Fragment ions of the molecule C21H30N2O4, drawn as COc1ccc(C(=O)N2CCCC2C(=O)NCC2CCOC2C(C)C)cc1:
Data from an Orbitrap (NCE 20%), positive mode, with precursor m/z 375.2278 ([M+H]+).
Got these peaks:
mz,intensity
135.0443,68
204.1022,73
232.0972,100
